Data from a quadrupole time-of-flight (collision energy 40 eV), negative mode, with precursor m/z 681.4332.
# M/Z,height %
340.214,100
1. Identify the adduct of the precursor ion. [2M-H]-
2. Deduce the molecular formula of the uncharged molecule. C19H27N5O
